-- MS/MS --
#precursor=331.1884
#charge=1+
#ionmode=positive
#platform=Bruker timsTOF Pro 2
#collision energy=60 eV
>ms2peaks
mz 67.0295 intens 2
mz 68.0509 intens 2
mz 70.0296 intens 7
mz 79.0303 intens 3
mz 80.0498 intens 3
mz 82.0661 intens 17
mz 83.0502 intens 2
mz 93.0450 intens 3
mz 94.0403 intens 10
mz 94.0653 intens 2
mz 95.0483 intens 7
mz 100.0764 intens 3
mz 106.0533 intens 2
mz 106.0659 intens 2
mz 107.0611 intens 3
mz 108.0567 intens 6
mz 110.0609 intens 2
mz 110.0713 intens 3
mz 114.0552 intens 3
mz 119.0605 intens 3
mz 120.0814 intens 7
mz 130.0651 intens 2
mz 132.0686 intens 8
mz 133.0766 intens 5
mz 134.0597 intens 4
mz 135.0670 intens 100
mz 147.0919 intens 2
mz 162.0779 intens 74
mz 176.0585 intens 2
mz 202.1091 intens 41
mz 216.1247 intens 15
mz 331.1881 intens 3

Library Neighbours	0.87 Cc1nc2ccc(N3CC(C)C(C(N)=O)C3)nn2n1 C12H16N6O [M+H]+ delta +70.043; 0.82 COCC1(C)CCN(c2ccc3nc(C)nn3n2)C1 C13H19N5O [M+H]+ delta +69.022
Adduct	[M+H]+
Formula	C16H22N6O2
Fragments	216.1247 C11H14N5+, 202.1091 C10H12N5+, 162.0779 C7H8N5+, 135.0670 C6H7N4+, 82.0661 C5H8N+
Diagnostic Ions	100.0764 = methylene-morpholinium
Smiles	Cc1nc2ccc(N3CC(C)C(C(=O)N4CCOCC4)C3)nn2n1
